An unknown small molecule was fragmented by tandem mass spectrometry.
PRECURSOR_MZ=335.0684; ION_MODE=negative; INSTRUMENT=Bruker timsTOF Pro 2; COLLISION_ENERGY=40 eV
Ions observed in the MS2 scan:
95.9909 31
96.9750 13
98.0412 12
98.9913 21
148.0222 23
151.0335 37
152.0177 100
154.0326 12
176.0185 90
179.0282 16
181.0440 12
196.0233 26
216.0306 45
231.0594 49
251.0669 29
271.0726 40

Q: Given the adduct [M-H]-, what is the neutral mass? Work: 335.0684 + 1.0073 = 336.0757 Da.
Only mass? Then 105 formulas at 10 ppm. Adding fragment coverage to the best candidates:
C13H15F3N2O3S +0.4 ppm, 100%
C11H12N8O3S +1.1 ppm, 100%
C16H17FN2OS2 -2.8 ppm, 100%
C16H14F2N2O2S +3.8 ppm, 100%
C9H17N6O4PS -3.8 ppm, 100%
The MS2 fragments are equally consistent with C13H15F3N2O3S and with C11H12N8O3S; C13H15F3N2O3S is the formula (+0.4 ppm, RDBE 6).
Observed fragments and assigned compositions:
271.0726 C12H13F2N2OS-, loss of CHFO2
231.0594 C12H11N2OS-, loss of CH3F3O2
152.0177 C7H6NOS-, loss of C6H8F3NO2
151.0335 C7H7N2S-, loss of C6H7F3O3
95.9909 C4H2NS-, loss of C9H12F3NO3
These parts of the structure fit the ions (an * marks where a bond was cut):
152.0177 *C(=O)Cc1csc(CC)n1
The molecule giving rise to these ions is CCc1nc(CC(=O)N2CCC(C(=O)O)(C(F)(F)F)C2)cs1 (C13H15F3N2O3S).
